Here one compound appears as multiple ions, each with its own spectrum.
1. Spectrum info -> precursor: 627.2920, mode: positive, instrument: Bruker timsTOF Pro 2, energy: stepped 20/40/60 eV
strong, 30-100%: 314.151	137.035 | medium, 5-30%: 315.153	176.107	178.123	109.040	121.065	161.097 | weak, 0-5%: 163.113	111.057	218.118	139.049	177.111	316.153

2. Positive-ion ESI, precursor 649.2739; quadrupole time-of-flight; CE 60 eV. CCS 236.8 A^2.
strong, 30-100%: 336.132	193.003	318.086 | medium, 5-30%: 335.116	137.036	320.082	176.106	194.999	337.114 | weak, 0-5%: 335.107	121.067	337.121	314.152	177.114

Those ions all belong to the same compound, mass 313.1424 from 627.2920 as [2M+H]+, 313.1423 from 649.2739 as [2M+Na]+.
FORMULA	C17H19N3O3
FRAGMENTS	from the [2M+Na]+ precursor, 121.067 C8H9O+
SMILES	COc1ccc(C2CCCN2C(=O)Cn2cccnc2=O)cc1
NAME	1-{2-[2-(4-methoxyphenyl)pyrrolidin-1-yl]-2-oxoethyl}-1,2-dihydropyrimidin-2-one
